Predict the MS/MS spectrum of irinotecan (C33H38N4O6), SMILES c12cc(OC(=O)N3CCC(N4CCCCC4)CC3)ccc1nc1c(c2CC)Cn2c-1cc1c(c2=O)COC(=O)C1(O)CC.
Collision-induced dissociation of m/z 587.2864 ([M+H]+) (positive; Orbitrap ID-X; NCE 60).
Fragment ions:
67.0539:41 (C5H7+)
84.0804:66 (C5H10N+)
86.0960:22 (C5H12N+)
98.0960:15 (C6H12N+)
110.0597:27 (C6H8NO+)
124.1118:93 (C8H14N+)
167.1178:100 (C9H15N2O+)
331.1442:16 (C21H19N2O2+)
